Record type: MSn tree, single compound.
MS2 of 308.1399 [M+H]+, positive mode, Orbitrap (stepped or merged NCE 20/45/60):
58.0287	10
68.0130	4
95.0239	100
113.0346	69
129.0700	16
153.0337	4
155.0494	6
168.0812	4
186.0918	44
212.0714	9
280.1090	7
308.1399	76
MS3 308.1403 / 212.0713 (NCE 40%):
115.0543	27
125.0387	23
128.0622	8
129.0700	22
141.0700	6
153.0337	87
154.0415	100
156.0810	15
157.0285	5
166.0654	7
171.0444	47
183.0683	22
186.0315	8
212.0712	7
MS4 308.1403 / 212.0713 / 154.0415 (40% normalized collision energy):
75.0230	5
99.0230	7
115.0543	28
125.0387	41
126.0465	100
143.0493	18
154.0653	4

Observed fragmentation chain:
C18H18N3O2+, minus C5H8N2 gives C13H10NO2+, minus C2H4NO gives C11H6O+
Molecular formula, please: C18H17N3O2
Which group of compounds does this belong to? Benzenoids > Naphthalenes > Naphthalenecarboxylic acids and derivatives
Write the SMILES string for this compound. CNC(=O)c1ccc2cc(C3(O)CCn4cncc43)ccc2c1
Known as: Orteronel
